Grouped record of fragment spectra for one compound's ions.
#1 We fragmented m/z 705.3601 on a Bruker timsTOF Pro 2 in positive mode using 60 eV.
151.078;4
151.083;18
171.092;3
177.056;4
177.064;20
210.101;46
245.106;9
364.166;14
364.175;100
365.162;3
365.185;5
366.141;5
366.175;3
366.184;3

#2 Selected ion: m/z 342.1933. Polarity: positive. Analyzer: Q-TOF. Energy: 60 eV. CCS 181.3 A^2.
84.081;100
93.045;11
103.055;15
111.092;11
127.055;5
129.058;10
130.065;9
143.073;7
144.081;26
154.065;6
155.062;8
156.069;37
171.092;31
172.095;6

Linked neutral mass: 341.1854 from 705.3601 as [2M+Na]+, 341.1860 from 342.1933 as [M+H]+
FORMULA: C18H23N5O2
FRAGMENTS: from the [M+H]+ precursor, 171.092 C11H11N2+; 156.069 C10H8N2+; 103.055 C8H7+; 93.045 C5H5N2+; 84.081 C5H10N+
SMILES: c1cccc(C(C)NC(=O)NC2C(=O)NCCC2C)c1-n1cccn1
